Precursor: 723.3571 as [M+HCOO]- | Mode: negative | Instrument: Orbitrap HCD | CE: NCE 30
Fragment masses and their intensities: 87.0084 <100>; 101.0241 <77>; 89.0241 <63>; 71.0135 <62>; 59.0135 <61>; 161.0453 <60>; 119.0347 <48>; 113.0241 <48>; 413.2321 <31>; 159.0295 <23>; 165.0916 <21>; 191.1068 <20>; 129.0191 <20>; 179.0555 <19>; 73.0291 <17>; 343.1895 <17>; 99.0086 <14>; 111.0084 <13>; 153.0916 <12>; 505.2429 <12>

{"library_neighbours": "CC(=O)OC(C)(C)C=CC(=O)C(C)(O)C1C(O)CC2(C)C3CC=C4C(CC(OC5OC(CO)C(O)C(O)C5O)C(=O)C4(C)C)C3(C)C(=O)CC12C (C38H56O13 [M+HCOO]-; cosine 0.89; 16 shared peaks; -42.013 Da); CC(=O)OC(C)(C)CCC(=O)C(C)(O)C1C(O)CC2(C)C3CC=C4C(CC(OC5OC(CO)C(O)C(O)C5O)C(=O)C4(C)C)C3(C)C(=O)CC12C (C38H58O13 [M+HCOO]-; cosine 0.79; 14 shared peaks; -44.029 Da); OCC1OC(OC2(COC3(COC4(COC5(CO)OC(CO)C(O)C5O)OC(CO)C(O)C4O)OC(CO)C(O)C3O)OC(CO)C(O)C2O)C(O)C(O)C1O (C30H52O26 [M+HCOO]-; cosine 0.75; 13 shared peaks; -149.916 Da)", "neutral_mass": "678.3615", "formula": "C36H54O12", "class": "Steroids and steroid derivatives / Steroidal glycosides", "np_class": "Terpenoids > Triterpenoids", "smiles": "CC(C)(O)C=CC(=O)C(C)(O)C1C(O)CC2(C)C3CC=C4C(CC(OC5OC(CO)C(O)C(O)C5O)C(=O)C4(C)C)C3(C)C(=O)CC12C", "name": "arvenin III", "reported_from": "Picrorhiza kurrooa, Bryonia cretica"}
